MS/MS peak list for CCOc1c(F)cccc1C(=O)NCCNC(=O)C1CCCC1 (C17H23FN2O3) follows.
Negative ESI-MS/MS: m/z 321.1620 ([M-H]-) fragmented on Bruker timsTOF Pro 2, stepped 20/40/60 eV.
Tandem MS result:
BEGIN PEAKS
95.0311 = 38 (C6H4F-)
111.0260 = 289 (C6H4FO-)
112.0770 = 60 (C6H10NO-)
154.0308 = 33 (C7H5FNO2-)
180.0463 = 24 (C9H7FNO2-)
197.0733 = 36 (C9H10FN2O2-)
293.1313 = 999 (C15H18FN2O3-)
321.1628 = 114 (C17H22FN2O3-)
END PEAKS
Ion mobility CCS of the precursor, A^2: 178.8
